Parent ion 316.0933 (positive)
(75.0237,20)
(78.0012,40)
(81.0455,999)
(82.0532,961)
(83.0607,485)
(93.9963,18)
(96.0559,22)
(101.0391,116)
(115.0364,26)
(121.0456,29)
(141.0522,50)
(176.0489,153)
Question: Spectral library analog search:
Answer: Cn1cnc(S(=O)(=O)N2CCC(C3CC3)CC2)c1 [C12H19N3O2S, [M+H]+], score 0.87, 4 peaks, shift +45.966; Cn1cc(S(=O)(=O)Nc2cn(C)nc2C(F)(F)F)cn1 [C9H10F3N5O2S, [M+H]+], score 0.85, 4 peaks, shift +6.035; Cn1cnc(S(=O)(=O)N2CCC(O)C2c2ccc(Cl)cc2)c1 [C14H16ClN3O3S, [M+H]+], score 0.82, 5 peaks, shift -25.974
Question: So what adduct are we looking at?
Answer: [M+H]+
Question: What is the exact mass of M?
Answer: 315.0853
Question: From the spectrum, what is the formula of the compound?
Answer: C13H15F2N3O2S
Question: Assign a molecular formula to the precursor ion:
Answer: C13H16F2N3O2S+
Question: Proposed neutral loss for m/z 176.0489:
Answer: C8H6F2
Question: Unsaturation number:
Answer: 7
Question: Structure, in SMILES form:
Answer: CC(c1ccc(F)c(F)c1)N(C)S(=O)(=O)c1cn(C)cn1
Question: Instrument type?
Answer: Bruker timsTOF Pro 2
Question: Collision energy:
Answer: 60 eV
Question: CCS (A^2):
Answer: 166.1
